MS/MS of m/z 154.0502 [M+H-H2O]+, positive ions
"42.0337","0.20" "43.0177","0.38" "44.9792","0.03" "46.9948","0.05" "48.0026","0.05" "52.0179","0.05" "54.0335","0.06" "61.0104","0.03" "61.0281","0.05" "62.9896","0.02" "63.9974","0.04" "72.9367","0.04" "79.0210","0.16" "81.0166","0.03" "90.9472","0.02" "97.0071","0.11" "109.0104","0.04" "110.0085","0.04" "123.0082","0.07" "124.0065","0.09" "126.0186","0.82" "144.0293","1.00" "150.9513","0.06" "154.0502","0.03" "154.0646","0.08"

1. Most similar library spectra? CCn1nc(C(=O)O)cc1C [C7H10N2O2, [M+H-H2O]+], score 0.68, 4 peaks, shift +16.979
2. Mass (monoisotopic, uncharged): 171.0532
3. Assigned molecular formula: C7H9NO4
4. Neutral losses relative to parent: C2H4 (ethylene) to 126.0186
5. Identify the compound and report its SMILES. CCOc1oc(C)nc1C(=O)O
6. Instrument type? Orbitrap ID-X
7. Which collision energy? merged NCE 15/20/60
